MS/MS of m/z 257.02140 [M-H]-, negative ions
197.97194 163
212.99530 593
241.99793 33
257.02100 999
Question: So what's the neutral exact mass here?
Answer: 258.0295
Question: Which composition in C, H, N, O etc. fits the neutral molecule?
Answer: C11H11ClO5
Question: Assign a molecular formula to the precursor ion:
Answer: C11H10ClO5-
Question: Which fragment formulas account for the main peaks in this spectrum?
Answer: 241.99793 C10H7ClO5-; 212.99530 C9H6ClO4-; 197.97194 C8H3ClO4-
Question: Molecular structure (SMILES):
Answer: COc1cc2c(c(O)c1Cl)C(=O)OC(C)C2O
Question: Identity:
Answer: 4-hydroxy-6-methoxy-7-chloromellein
Question: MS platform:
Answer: Orbitrap ID-X
Question: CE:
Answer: NCE 20%
